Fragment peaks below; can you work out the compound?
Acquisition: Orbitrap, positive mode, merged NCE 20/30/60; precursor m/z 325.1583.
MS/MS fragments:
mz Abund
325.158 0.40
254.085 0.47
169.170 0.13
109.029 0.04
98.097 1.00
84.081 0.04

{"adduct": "[M+H]+", "neutral_mass": "324.1508", "precursor_ion": "C16H25N2O3S+", "fragments": "254.085 C12H16NO3S+, 169.170 C10H21N2+, 98.097 C6H12N+", "neutral_losses": "C4H9N (pyrrolidine) to 254.085", "diagnostic_ions": "84.081 = tetrahydropyridinium (piperidine type)", "formula": "C16H24N2O3S", "rdbe": "6", "groups": "phenol, tertiary amine, sulfonamide, benzene ring, piperidine, pyrrolidine", "smiles": "O=S(=O)(c1ccccc1O)N1CCC(CN2CCCC2)CC1"}
